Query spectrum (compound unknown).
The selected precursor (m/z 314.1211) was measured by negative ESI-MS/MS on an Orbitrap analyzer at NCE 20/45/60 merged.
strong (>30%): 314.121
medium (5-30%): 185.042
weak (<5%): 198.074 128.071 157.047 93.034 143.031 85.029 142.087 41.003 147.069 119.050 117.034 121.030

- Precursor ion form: [M-H]-
- If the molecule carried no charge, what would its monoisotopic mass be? 315.1282
- Parent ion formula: C15H18F2NO4-
- Which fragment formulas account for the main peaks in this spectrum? 198.074 C10H10F2NO-, 185.042 C9H7F2O2-, 128.071 C6H10NO2-
- Which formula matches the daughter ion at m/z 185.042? C9H7F2O2-
- Anyone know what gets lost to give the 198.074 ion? C5H8O3
- Which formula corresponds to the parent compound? C15H19F2NO4
- how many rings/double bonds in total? 6
- Does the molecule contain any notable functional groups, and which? carboxylic acid; tertiary amine; benzene ring; morpholine
- What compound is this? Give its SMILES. O=C(O)CCCN1CCOC(c2ccc(OC(F)F)cc2)C1
